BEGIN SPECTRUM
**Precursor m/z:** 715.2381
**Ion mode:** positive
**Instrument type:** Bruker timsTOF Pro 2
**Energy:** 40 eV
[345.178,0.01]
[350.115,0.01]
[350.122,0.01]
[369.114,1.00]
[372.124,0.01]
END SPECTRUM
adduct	[2M+Na]+
neutral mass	346.1241
formula	C17H16F2N4O2
